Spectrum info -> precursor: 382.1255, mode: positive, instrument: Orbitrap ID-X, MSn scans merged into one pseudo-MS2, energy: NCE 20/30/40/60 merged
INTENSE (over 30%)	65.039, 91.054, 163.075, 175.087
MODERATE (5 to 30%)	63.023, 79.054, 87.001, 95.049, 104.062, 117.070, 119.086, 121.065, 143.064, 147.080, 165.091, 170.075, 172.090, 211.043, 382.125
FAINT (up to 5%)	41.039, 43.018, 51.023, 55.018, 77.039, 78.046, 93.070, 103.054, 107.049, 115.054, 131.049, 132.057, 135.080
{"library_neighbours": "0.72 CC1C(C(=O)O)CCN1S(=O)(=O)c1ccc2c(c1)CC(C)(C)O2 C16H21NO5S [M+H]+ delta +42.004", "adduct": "[M+H]+", "formula": "C17H23N3O3S2", "smiles": "CC(C)(C)c1nnc(CNS(=O)(=O)c2ccc3c(c2)CC(C)(C)O3)s1"}
